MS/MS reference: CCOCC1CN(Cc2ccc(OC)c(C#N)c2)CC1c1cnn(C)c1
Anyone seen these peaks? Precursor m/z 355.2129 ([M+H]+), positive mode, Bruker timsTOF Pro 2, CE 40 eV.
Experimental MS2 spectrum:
<productMz>91.055 119.050 146.061</productMz>
<rel_int>142 68 999</rel_int>
<ion>"C7H7+" "C8H7O+" "C9H8NO+"</ion>
